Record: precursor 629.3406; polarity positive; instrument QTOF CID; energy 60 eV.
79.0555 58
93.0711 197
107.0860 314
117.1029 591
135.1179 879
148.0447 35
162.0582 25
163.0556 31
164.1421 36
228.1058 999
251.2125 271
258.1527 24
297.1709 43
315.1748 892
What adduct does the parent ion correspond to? [2M+H]+. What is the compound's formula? C15H26N2O3S. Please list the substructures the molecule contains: amide, sulfonamide. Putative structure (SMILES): C(CC)NC(=O)CN1C2CC3CCC2(CS1(=O)=O)C3(C)C.
